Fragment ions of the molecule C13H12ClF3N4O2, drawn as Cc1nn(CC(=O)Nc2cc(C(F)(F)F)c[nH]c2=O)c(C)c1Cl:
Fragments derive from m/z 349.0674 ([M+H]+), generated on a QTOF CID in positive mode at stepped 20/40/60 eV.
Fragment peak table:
<5%: 77.039 107.060 108.068 136.037
5-30%: 80.050 81.057 102.011 116.027 131.038 171.032 191.043 219.038
>30%: 143.037 349.068
CCS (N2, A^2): 176.1
